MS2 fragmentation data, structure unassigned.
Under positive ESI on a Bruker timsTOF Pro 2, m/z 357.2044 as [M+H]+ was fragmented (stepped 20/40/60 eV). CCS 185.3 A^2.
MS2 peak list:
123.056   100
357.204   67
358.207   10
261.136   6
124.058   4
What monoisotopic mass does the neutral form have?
356.1961
Identify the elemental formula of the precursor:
C18H25N6O2+
Fragmentation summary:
261.136 C13H17N4O2+, 123.056 C6H7N2O+
m/z 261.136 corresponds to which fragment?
C13H17N4O2+
Identify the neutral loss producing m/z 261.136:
C5H8N2
Which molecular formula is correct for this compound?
C18H24N6O2
Double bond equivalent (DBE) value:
10
Q: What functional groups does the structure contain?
amide, pyrrolidine, pyrazole, pyrimidine
Proposed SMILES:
Cc1c(C(=O)N2CCC(c3cc(O)nc(N4CCCC4)n3)C2)cnn1C
Library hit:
6-[1-(1,5-dimethyl-1H-pyrazole-4-carbonyl)pyrrolidin-3-yl]-2-(pyrrolidin-1-yl)pyrimidin-4-ol
